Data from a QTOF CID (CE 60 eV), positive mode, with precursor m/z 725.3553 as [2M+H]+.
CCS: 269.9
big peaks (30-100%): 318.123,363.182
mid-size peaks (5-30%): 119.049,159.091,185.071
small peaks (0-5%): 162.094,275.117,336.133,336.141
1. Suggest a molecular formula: C21H22N4O2
2. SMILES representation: CCNC(=O)c1cccc(CNC(=O)c2cnc(C)n2-c2ccccc2)c1
